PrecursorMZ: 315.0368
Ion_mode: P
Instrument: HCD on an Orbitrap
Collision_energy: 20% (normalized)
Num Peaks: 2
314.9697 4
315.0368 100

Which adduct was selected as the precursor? [M+H]+. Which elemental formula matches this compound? C14H10N4OS2.
